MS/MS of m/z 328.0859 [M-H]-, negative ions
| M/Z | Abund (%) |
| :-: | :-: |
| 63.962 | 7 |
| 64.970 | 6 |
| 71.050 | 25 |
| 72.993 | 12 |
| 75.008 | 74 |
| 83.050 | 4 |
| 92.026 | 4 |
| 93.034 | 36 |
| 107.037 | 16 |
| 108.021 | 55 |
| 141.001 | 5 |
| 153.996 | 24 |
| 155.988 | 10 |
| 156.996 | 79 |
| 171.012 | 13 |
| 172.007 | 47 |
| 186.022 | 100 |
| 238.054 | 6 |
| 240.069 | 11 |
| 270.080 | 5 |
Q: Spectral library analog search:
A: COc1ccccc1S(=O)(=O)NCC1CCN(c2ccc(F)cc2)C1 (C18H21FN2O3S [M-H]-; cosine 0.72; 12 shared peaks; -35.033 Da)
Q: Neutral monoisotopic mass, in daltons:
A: 329.0933
Q: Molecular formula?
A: C14H19NO6S
Q: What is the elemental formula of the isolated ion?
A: C14H18NO6S-
Q: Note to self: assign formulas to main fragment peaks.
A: 186.022 C7H8NO3S-; 172.007 C6H6NO3S-; 171.012 C7H7O3S-; 156.996 C6H5O3S-; 153.996 C6H4NO2S-; 93.034 C6H5O-; 75.008 C2H3O3-; 71.050 C4H7O-
Q: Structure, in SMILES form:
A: c1cccc(S(=O)(=O)N2CCC(OCC(=O)O)CC2)c1OC
Q: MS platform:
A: Orbitrap ID-X
Q: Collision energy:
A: NCE 45%
